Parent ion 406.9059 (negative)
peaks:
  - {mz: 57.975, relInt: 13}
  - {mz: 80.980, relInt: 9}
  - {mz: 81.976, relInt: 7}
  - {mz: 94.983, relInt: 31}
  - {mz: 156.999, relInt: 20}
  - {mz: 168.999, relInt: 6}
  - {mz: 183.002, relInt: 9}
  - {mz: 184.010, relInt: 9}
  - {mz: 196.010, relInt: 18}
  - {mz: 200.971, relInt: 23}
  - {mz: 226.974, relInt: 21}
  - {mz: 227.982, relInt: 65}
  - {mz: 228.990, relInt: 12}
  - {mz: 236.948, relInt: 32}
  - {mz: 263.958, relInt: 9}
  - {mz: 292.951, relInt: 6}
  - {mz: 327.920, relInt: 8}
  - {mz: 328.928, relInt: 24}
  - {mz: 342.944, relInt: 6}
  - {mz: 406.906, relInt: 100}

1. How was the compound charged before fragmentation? [M-H]-
2. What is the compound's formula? C12H9ClN2O4S4
3. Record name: 5-CHLORO-N-(2-METHANESULFONYL-1,3-BENZOTHIAZOL-6-YL)THIOPHENE-2-SULFONAMIDE
4. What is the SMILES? CS(=O)(=O)c1nc2ccc(NS(=O)(=O)c3ccc(Cl)s3)cc2s1
5. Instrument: Orbitrap ID-X, MSn scans merged into one pseudo-MS2
6. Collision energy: merged NCE 20/40/45/60
